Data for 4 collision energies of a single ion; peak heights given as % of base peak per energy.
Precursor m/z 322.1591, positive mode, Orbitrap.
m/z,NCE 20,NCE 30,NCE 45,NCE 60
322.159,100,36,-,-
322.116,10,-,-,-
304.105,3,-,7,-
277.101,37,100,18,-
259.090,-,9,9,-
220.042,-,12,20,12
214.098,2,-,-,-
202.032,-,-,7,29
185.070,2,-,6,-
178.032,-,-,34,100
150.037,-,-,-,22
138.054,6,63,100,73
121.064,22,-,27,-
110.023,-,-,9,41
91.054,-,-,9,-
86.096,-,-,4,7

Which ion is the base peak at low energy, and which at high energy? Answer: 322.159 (C16H24N3O2S+) and 178.032 (C9H8NOS+), respectively.
Ion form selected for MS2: [M+H]+
Molecular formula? C16H23N3O2S
Structure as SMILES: c1(C)ccc2c(c1)NC(=O)C(CC(=O)NCCCN(C)C)S2
